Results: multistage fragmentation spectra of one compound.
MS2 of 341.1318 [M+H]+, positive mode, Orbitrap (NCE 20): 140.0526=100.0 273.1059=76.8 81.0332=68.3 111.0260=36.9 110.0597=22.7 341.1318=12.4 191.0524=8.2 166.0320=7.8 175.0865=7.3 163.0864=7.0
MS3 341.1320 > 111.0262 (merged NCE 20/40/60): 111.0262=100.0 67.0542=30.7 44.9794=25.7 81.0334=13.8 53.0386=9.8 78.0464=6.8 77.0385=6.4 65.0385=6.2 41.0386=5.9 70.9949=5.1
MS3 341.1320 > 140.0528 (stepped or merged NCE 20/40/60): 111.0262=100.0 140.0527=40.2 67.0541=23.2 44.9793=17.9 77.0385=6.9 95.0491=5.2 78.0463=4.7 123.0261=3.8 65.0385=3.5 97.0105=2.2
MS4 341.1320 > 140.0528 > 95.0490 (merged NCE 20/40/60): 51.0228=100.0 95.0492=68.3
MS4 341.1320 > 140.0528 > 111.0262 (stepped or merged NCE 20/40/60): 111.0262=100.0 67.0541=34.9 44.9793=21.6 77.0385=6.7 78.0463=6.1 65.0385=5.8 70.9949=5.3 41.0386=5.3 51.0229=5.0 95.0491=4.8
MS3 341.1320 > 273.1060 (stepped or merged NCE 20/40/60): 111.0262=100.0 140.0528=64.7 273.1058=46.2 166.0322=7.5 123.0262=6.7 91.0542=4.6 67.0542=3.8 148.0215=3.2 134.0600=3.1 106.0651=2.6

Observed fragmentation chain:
C19H21N2O2S+ -(C13H14N2O2)-> C6H7S+
C19H21N2O2S+ -(C12H11NO2)-> C7H10NS+ -(CH3N)-> C6H7S+
C19H21N2O2S+ -(C4H4O)-> C15H17N2OS+
Formula	C19H20N2O2S
Smiles	Cc1ccccc1NC(=O)N(CCc1cccs1)Cc1ccco1
